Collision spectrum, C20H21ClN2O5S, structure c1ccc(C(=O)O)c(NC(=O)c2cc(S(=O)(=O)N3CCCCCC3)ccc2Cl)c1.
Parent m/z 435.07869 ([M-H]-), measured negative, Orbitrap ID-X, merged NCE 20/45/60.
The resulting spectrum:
```text
435.07857 = 100 C20H20ClN2O5S-
210.05562 = 28 C13H8NO2-
355.11138 = 12 C19H19N2O3S-
165.05821 = 9
327.11650 = 9
209.04812 = 8
193.05307 = 8
162.01902 = 7 C8H4NO3-
```
